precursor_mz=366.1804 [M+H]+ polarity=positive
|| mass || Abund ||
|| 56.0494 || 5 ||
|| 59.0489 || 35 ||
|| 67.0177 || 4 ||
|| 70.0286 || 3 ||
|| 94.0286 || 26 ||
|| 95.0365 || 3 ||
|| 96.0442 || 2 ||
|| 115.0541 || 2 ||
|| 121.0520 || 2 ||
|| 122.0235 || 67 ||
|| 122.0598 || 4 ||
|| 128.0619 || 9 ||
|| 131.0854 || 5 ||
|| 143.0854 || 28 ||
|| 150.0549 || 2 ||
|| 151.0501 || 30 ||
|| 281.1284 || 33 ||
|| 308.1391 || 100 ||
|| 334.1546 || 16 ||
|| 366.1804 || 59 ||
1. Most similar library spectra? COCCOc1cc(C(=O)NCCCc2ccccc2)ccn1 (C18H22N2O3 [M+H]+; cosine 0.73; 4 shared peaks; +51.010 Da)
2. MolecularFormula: C21H23N3O3
3. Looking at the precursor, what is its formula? C21H24N3O3+
4. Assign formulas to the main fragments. 308.1391 C18H18N3O2+; 281.1284 C17H17N2O2+; 151.0501 C7H7N2O2+; 122.0235 C6H4NO2+; 59.0489 C3H7O+
5. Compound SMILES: O(CCOC)c1cc(C(=O)N2CCC(C#N)(c3ccccc3)CC2)ccn1
6. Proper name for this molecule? 1-[2-(2-methoxyethoxy)pyridine-4-carbonyl]-4-phenylpiperidine-4-carbonitrile
7. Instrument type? Orbitrap ID-X, MSn scans merged into one pseudo-MS2
8. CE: merged NCE 20/30/40/60
